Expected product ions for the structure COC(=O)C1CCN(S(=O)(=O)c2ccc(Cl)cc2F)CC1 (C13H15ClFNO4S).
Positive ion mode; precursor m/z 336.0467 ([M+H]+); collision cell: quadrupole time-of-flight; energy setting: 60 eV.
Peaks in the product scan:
major (>30%): m/z 128.991, 144.986, 116.991
moderate (5-30%): m/z 108.984, 82.065, 156.997, 192.953, 84.081
minor (<5%): m/z 74.015, 93.013
